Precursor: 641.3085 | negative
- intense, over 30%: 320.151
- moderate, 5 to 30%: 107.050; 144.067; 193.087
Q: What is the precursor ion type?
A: [2M-H]-
Q: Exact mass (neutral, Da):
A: 321.1576
Q: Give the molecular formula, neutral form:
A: C17H23NO5
Q: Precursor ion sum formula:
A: C34H45N2O10-
Q: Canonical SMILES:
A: Cc1cccc(OCCCC(=O)N2CCOC(CC(=O)O)C2)c1
Q: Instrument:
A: Bruker timsTOF Pro 2
Q: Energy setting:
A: 40 eV
Q: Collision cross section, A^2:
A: 249.2
